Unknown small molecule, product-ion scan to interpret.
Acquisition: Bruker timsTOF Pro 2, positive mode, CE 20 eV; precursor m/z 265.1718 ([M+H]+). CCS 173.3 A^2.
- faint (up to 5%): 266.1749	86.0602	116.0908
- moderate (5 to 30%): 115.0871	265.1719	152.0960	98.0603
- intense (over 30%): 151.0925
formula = C15H21FN2O
smiles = Cc1cc(C(C)NC(=O)C2CCNC2)cc(C)c1F
